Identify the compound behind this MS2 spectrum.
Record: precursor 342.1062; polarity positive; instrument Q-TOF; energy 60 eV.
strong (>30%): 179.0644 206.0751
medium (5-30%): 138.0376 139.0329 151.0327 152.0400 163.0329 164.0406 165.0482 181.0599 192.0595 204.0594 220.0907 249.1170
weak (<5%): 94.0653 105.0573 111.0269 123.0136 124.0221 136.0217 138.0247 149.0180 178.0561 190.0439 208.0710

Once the [M+H]+ adduct is accounted for, M = 342.1062 - 1.0073 = 341.0989 Da.
Only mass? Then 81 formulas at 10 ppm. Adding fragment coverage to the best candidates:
C21H15N3S +0.7 ppm, 94%
C8H14F3N9OS -1.4 ppm, 97%
C11H13F2N9S +1.9 ppm, 97%
C18H16FN3OS -2.6 ppm, 95%
C13H19N5O2S2 +2.7 ppm, 99%
m/z 249.1170 is explained by C13H19N5O2S2 as C12H17N4S+; no subformula of C11H13F2N9S matches it.
C13H19N5O2S2 is favoured by the fragmentation data (+2.7 ppm; RDBE 7).
Reading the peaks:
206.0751 C10H12N3S+, loss of C3H8N2O2S
192.0595 C9H10N3S+, loss of C4H10N2O2S
165.0482 C8H9N2S+, loss of C5H11N3O2S
164.0406 C8H8N2S+, loss of C5H12N3O2S
163.0329 C8H7N2S+, loss of C5H13N3O2S
Bond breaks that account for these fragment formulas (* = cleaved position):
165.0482 *c1nc(C)nc2scc(C)c12
164.0406 *c1nc(C)nc2scc(C)c12
163.0329 *c1nc(C)nc2scc(C)c12
Formula C13H19N5O2S2 - structure CNS(=O)(=O)N1CCN(c2nc(C)nc3scc(C)c23)CC1.
